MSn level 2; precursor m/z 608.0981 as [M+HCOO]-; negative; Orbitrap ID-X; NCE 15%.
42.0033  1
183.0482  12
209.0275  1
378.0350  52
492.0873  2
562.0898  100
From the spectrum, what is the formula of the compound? C25H20F7NO4S. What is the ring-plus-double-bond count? 13. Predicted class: Benzenoids > Benzene and substituted derivatives > Biphenyls and derivatives. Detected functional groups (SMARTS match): amide; sulfone; alcohol; benzene ring; trifluoromethyl; aryl fluoride. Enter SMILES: CCS(=O)(=O)c1ccc(CC(=O)Nc2ccc(-c3ccc(C(O)(C(F)(F)F)C(F)(F)F)cc3F)cc2)cc1.
